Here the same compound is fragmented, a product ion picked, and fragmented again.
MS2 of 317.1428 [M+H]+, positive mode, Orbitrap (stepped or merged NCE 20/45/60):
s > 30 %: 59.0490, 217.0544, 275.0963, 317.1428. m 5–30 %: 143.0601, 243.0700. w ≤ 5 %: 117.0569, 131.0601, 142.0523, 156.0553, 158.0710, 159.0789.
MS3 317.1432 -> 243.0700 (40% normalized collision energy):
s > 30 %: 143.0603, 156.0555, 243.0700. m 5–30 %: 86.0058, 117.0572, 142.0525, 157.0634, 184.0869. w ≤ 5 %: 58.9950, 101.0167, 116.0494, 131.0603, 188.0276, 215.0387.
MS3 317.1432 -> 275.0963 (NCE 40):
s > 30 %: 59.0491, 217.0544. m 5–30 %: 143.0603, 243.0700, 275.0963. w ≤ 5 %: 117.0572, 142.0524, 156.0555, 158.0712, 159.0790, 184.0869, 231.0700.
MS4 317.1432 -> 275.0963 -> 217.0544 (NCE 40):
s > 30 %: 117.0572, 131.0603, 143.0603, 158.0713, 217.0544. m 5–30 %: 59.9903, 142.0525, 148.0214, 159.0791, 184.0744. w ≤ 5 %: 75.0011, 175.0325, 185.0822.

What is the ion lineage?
C16H21N4OS+ -(C4H10O)-> C12H11N4S+
C16H21N4OS+ -(C3H6)-> C13H15N4OS+ -(C3H6O)-> C10H9N4S+
formula	C16H20N4OS
smiles	COCCn1c(SC(C)C)nnc1-c1c[nH]c2ccccc12
